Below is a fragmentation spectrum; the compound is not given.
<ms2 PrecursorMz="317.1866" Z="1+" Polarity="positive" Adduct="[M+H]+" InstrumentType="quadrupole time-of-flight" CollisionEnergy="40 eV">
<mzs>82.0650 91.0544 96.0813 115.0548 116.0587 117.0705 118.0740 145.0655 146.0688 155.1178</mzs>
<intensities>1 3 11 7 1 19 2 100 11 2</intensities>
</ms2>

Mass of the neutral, [M+H]+ basis: 317.1866 - 1.0073 = 316.1793 Da
Mass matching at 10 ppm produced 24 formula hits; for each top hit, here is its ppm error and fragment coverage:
C18H24N2O3 +2.0 ppm, 100%
C8H22F2N8O3 +3.3 ppm, 79%
C16H21FN6 -5.8 ppm, 91%
C18H24F4 -6.6 ppm, 77%
With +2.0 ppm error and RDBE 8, C18H24N2O3 fits the fragments better than the alternatives.
Main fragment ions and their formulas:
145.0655 C10H9O+, loss of C8H16N2O2
117.0705 C9H9+, loss of C9H16N2O3
115.0548 C9H7+, loss of C9H18N2O3
96.0813 C6H10N+, loss of C12H15NO3
Our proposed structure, CNC(=O)CC1(O)CCCN(C(=O)c2ccc3c(c2)CCC3)C1, matches the formula C18H24N2O3.
